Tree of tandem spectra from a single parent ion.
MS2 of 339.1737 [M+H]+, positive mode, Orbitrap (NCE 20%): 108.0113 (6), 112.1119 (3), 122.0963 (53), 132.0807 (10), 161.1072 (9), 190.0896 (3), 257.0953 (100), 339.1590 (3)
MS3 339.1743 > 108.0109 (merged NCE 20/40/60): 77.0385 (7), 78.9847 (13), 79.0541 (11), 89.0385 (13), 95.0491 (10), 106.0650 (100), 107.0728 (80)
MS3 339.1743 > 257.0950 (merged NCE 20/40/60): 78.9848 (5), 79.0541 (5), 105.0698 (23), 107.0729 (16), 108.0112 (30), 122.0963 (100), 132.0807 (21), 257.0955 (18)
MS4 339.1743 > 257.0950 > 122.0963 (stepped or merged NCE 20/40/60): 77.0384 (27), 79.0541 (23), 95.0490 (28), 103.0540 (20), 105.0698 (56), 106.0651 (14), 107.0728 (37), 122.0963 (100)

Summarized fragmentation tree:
C17H27N2O3S+ -(C15H21NO)-> C2H6NO2S+
C17H27N2O3S+ -(C6H10)-> C11H17N2O3S+ -(C3H5NO3S)-> C8H12N+
Q: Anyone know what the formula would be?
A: C17H26N2O3S
Q: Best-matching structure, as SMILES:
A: Cc1ccc(C)c(NC(=O)CN(C2CCCCC2)S(C)(=O)=O)c1
